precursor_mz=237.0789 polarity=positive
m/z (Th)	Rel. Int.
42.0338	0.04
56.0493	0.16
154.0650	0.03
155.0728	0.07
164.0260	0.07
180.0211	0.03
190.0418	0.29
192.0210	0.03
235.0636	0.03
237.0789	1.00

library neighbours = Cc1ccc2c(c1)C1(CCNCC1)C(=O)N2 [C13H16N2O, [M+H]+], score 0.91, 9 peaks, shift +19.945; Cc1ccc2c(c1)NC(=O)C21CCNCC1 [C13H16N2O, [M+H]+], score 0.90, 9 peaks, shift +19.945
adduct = [M+H]+
formula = C12H13ClN2O
fragments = 190.0418 C11H9ClN+, 164.0260 C9H7ClN+, 155.0728 C11H9N+, 154.0650 C11H8N+, 56.0493 C3H6N+, 42.0338 C2H4N+
groups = lactam; secondary amine; benzene ring; piperidine; aryl chloride
smiles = O=C1Nc2cc(Cl)ccc2C12CCNCC2
instrument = Orbitrap ID-X
collision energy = stepped or merged NCE 20/60
